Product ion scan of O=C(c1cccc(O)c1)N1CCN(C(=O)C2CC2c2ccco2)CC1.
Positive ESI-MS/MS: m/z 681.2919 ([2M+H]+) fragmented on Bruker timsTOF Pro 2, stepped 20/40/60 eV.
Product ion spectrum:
SMALL (below 5%) at m/z 79.0553.
MEDIUM (5-30%) at m/z 107.0497, 121.0290, 135.0449.
LARGE (above 30% of base peak) at m/z 207.1137, 341.1503.
CCS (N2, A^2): 240.2
